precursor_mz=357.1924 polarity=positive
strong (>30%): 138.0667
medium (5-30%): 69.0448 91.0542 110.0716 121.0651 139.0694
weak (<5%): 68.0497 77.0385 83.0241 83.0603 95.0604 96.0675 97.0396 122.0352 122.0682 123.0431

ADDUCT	[M+H]+
NEUTRAL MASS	356.1848
FORMULA	C19H24N4O3
FRAGMENTS	138.0667 C6H8N3O+; 123.0431 C7H7O2+; 121.0651 C8H9O+; 110.0716 C5H8N3+; 95.0604 C5H7N2+; 91.0542 C7H7+
DIAGNOSTIC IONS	91.0542 = benzyl/tropylium, 77.0385 = phenyl
SMILES	COc1cccc(CC(NC(=O)C(=O)Nc2cc(C)nn2C)C2CC2)c1
NAME	N'-[1-cyclopropyl-2-(3-methoxyphenyl)ethyl]-N-(1,3-dimethyl-1H-pyrazol-5-yl)ethanediamide
INSTRUMENT	Bruker timsTOF Pro 2
COLLISION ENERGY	60 eV
CCS	193.2
